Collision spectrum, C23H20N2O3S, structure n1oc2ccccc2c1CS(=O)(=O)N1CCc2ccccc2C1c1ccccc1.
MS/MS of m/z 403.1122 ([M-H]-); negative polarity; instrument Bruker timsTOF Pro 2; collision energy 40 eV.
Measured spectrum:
>30%:
118.029 [C7H4NO-] 130.030 [C8H4NO-] 130.066 [C9H8N-]
5-30%:
77.040 [C6H5-] 102.036 [C7H4N-] 132.046 [C8H6NO-] 272.071
CCS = 189.7
